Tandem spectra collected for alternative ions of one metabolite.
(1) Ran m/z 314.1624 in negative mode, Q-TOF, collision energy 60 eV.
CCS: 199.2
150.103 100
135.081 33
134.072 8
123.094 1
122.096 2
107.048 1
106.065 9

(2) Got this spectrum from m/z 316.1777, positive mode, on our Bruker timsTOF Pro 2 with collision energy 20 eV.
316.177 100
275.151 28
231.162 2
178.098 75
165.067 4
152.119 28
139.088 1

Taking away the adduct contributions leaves 315.1697 from 314.1624 as [M-H]-, 315.1704 from 316.1777 as [M+H]+.
MolecularFormula: C16H21N5O2. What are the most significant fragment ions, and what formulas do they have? from the [M+H]+ precursor, 178.098 C9H12N3O+; 165.067 C8H9N2O2+; 152.119 C8H14N3+. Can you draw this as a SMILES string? Cc1noc(C2CC2)c1NC(=O)Nc1ccc(C(C)(C)C)nn1. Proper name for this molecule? 1-(6-tert-butylpyridazin-3-yl)-3-(5-cyclopropyl-3-methyl-1,2-oxazol-4-yl)urea.
